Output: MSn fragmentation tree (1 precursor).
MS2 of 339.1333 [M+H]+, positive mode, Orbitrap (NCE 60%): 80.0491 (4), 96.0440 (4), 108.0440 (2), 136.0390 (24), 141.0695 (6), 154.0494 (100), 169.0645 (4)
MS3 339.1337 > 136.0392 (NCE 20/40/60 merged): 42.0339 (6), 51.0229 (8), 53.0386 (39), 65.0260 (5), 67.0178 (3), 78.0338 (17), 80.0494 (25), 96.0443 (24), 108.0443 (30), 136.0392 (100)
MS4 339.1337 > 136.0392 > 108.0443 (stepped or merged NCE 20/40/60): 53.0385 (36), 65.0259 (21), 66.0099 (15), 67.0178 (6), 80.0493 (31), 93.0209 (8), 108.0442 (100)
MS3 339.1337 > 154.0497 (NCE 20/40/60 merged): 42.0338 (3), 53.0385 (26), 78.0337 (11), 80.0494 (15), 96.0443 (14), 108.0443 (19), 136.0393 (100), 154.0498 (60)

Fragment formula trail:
C19H19N2O4+ -(C12H13NO2)-> C7H6NO2+ -(CO)-> C6H6NO+
C19H19N2O4+ -(C12H11NO)-> C7H8NO3+
FORMULA: C19H18N2O4
SMILES: c1cccc2c1C1(CCN(C(=O)c3cccn(C)c3=O)CC1)OC2=O
